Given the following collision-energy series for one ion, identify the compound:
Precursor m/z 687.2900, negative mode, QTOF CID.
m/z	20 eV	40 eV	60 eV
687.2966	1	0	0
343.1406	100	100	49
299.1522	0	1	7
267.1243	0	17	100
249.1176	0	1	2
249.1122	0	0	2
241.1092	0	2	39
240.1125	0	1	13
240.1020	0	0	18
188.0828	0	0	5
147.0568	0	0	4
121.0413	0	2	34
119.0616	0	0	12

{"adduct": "[2M-H]-", "fragments": "343.1406 C17H19N4O4-, 241.1092 C13H13N4O-, 240.1125 C14H14N3O-, 121.0413 C6H5N2O-, 119.0616 C7H7N2-", "formula": "C17H20N4O4", "smiles": "COCCn1cc2c(n1)C(NC(=O)c1cncc(C(=O)O)c1)CCC2"}
